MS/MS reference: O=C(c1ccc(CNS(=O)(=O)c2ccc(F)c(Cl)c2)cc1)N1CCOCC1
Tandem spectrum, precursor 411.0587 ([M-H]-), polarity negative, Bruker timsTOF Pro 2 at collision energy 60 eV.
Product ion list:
small peaks (<5%): 144.9861
mid-size peaks (5-30%): 63.9626,64.9712,190.0874
big peaks (>30%): 128.9911,192.9528
Ion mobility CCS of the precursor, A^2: 191.1
